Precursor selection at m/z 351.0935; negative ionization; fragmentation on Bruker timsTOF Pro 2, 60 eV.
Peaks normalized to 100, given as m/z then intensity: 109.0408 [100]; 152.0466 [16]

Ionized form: [M-H]-
What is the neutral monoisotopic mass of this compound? 352.1005
Chemical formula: C15H17FN4O3S
Product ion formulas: 109.0408 C5H5N2O-
Structure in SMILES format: COC(=O)NC(C)(C)C(=O)Nc1nnc(Cc2cccc(F)c2)s1
